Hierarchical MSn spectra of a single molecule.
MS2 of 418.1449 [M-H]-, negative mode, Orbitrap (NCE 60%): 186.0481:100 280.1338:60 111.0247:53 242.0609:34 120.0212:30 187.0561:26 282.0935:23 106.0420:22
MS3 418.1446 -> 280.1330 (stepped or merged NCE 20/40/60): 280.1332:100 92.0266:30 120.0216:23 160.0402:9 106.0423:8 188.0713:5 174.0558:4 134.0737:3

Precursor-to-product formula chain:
C25H21FNO4- -(C7H3FO2)-> C18H18NO2-
Top-ranked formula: C25H22FNO4
Structure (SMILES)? c1cc(C(=O)O)ccc1CN(CC1CC1)C(=O)c1ccc(Oc2ccccc2F)cc1
